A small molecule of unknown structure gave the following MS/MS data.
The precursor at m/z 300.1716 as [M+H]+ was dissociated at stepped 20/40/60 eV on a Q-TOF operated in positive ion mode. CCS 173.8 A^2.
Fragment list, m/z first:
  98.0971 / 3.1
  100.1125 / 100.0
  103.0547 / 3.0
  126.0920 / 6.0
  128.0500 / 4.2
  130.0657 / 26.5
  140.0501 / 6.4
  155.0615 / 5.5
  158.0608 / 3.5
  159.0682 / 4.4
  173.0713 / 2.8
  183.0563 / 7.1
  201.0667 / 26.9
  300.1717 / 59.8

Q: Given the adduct [M+H]+, what is the neutral mass? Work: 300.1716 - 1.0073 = 299.1643 Da.
Tolerance 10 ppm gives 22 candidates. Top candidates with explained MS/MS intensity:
C9H23ClFN7O +2.2 ppm, 70%
C8H23FN7O2P +2.8 ppm, 96%
C17H21N3O2 +3.2 ppm, 100%
C9H25N5O4S +5.3 ppm, 73%
C10H18FN9O +8.3 ppm, 75%
The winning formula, C17H21N3O2, shows a +3.2 ppm deviation and RDBE 9.
Product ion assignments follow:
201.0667 C11H9N2O2+, loss of C6H13N
183.0563 C11H7N2O+, loss of C6H15NO
140.0501 C10H6N+, loss of C7H16N2O2
130.0657 C9H8N+, loss of C8H14N2O2
100.1125 C6H14N+, loss of C11H8N2O2
Explained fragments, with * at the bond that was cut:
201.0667 *C(=O)NCc1cc(=O)[nH]c2ccccc12
100.1125 *N(CC)CC(=C)C
Formula C17H21N3O2 - structure C=C(C)CN(CC)C(=O)NCc1cc(=O)[nH]c2ccccc12.
Remember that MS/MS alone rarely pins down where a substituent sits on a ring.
